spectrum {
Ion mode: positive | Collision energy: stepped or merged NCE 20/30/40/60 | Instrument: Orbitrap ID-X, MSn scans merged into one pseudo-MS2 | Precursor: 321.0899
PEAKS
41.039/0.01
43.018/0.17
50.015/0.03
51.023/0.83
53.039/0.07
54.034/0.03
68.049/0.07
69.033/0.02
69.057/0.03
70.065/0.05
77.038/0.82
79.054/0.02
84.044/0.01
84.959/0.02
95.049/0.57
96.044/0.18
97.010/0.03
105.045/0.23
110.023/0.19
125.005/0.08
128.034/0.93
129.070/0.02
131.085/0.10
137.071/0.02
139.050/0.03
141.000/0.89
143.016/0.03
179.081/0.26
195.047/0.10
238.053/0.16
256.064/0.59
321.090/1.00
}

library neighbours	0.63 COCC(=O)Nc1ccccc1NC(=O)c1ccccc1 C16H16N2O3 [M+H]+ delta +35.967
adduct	[M+H]+
formula	C15H16N2O4S
smiles	Cc1cc(C(=O)N2CCC(S(=O)(=O)c3ccccc3)C2)no1
